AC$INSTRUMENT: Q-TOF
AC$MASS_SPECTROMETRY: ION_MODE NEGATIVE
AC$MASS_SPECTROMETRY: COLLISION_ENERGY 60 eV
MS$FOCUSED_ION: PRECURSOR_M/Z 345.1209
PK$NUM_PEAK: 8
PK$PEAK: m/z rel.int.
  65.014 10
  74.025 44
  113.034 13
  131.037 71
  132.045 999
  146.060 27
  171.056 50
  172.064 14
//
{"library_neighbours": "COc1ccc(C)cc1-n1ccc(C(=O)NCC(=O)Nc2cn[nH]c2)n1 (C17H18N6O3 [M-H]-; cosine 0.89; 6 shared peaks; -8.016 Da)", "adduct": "[M-H]-", "formula": "C16H18N4O5", "fragments": "171.056 C10H7N2O-; 131.037 C6H3N4-; 74.025 C2H4NO2-", "diagnostic_ions": "74.025 = glycinate", "smiles": "COc1ccc(C)cc1-n1ccc(C(=O)NCC(=O)NCC(=O)O)n1"}
